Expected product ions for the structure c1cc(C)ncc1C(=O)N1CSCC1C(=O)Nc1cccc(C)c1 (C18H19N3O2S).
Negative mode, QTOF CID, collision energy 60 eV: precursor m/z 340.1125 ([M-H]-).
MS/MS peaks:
MZ | rel_int | label
----- | ----- | -----
84.9761 | 736 | C3HOS-
92.0508 | 521 | C6H6N-
106.0666 | 999 | C7H8N-
131.0618 | 44 | C8H7N2-
146.0499 | 28 | C8H6N2O-
